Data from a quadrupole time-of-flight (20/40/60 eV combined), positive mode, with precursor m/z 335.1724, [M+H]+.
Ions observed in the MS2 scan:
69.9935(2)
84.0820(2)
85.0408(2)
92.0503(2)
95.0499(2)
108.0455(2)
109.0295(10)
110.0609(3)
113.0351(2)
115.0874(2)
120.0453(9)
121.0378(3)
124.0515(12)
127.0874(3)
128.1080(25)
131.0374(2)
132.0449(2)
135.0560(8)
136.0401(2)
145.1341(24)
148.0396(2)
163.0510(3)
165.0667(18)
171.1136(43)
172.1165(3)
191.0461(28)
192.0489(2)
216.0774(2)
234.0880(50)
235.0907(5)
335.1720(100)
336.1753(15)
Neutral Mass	334.1641
Precursor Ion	C16H23N4O4+
Fragments	234.0880 C11H12N3O3+, 191.0461 C9H7N2O3+, 171.1136 C8H15N2O2+
Formula	C16H22N4O4
Rdbe	8
Groups	tertiary amine, urea, morpholine, furan
Smiles	Cc1occc1-c1cc(NC(=O)NCCN2CCOC(C)C2)no1
